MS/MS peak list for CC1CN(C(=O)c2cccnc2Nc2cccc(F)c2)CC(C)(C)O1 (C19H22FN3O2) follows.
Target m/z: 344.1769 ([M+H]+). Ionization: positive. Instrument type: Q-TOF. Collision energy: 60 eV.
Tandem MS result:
>30%: m/z 215.062
5-30%: m/z 78.035 95.030 133.045 140.050 160.056 167.061 186.060 187.067 188.055 214.055
<5%: m/z 75.023 121.040 195.056
